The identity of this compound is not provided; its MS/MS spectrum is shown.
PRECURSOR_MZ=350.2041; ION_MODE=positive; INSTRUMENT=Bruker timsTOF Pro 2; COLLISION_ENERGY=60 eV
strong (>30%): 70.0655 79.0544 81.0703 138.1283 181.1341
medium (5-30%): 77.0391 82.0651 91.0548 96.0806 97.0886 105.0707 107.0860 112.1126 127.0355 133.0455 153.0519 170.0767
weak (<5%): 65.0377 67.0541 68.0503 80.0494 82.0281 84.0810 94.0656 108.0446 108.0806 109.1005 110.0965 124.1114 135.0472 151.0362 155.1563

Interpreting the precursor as [M+H]+ gives M = 350.2041 - 1.0073, i.e. 349.1968 Da.
Of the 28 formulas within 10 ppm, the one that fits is C19H25F2N3O (+0.7 ppm, RDBE 8).
Reading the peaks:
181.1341 C10H17N2O+, loss of C9H9F2N
138.1283 C9H16N+, loss of C10H10F2N2O
127.0355 C7H5F2+, loss of C12H21N3O
96.0806 C6H10N+, loss of C13H16F2N2O
82.0651 C5H8N+, loss of C14H18F2N2O
81.0703 C6H9+, loss of C13H17F2N3O
79.0544 C6H7+, loss of C13H19F2N3O
77.0391 C6H5+, loss of C13H21F2N3O; phenyl
70.0655 C4H8N+, loss of C15H18F2N2O
Fragment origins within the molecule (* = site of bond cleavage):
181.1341 *C(=O)NC1CC2CCCC(C1)N2C
138.1283 *C1CC2CCCC(C1)N2C
127.0355 *C(*)c1cccc(F)c1F
96.0806 *C1CCCC(*)N1C
Annotation: CN1C2CCCC1CC(NC(=O)NC1CC1c1cccc(F)c1F)C2, C19H25F2N3O
Stereochemistry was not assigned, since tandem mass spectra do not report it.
